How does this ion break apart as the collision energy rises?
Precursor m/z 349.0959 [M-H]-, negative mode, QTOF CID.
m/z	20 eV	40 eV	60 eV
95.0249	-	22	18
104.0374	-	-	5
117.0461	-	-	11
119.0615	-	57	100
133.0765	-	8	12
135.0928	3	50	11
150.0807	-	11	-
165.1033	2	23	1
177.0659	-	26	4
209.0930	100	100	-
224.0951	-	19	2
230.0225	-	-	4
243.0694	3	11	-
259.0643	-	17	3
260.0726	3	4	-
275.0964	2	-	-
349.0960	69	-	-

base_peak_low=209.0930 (C10H13N2O3-); base_peak_high=119.0615 (C7H7N2-)
Q: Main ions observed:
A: 259.0643 C14H12ClN2O-; 243.0694 C14H12ClN2-; 209.0930 C10H13N2O3-; 177.0659 C9H9N2O2-; 165.1033 C9H13N2O-; 150.0807 C8H10N2O-; 135.0928 C8H11N2-; 133.0765 C8H9N2-
Q: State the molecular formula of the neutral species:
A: C17H19ClN2O4
Q: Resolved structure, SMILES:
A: C(=O)(O)C1CCCOC1c1cnn(Cc2ccc(Cl)cc2OC)c1
